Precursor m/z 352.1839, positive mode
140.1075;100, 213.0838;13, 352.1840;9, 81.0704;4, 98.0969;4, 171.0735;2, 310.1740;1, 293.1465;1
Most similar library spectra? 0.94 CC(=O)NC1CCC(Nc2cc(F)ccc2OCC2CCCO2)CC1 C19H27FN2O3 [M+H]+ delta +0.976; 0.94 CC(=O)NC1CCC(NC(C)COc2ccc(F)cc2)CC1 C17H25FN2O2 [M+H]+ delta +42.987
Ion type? [M+H]+
Monoisotopic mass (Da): 351.1758
Neutral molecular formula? C18H23F2N3O2
Give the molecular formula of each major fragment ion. 213.0838 C10H11F2N2O+; 140.1075 C8H14NO+; 98.0969 C6H12N+; 81.0704 C6H9+
Assigned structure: C1CC(NC2CC(=O)N(c3c(F)cccc3F)C2)CCC1NC(C)=O
Instrument: Bruker timsTOF Pro 2
Energy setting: 20 eV
CCS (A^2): 190.2
